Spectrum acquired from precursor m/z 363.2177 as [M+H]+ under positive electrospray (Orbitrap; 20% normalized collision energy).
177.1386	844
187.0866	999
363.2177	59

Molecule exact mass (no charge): 362.2107. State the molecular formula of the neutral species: C22H26N4O. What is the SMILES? COc1ccc(-c2[nH]ncc2CN2CC(CN)C(c3ccccc3)C2)cc1.
